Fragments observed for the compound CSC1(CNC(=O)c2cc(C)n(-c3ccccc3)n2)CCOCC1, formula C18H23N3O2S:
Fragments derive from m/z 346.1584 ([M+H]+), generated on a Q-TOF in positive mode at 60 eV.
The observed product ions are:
strong (>30%): 77.039 89.039 91.055 116.050 117.058 118.066 159.092 185.071
